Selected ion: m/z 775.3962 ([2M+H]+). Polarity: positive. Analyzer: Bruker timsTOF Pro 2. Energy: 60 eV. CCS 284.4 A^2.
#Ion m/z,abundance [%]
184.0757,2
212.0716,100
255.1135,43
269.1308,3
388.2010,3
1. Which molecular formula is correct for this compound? C24H25N3O2
2. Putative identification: 4-methyl-1-{4-[(4-methylpyridin-2-yl)oxy]benzoyl}-2-phenylpiperazine
3. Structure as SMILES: Cc1ccnc(Oc2ccc(C(=O)N3CCN(C)CC3c3ccccc3)cc2)c1
